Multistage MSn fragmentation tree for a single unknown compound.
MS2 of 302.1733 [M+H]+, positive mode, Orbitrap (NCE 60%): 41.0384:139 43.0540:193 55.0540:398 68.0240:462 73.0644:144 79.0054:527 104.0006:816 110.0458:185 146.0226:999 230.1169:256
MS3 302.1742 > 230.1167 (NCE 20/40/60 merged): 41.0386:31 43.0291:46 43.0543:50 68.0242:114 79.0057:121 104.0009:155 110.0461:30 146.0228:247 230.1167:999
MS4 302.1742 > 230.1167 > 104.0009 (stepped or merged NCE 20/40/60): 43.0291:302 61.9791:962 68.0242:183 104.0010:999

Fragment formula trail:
C13H25ClN5O+ -(C4H8O)-> C9H17ClN5+
Question: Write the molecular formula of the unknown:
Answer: C13H24ClN5O
Question: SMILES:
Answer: CCCCCCNc1nc(Cl)nc(NC(C)(C)CO)n1
